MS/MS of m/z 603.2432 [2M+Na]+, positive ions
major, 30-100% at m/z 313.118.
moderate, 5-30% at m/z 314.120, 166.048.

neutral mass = 290.1267
formula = C15H18N2O4
fragments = 166.048 C6H9NNaO3+
name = (2R)-2-[2-(2-oxopyrrolidin-1-yl)acetamido]-3-phenylpropanoic acid
smiles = C1CCN(CC(=O)NC(Cc2ccccc2)C(=O)O)C1=O
instrument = Bruker timsTOF Pro 2
collision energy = 20/40/60 eV combined
ccs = 230.1
